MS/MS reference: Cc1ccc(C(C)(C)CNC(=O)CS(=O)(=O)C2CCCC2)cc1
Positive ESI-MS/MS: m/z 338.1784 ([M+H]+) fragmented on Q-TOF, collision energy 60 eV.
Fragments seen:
abundant (>30%): 105.0703
less abundant (5-30%): 77.0384; 79.0541; 91.0545; 103.0548; 119.0862
low abundance (<5%): 117.0700
Collision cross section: 182.3
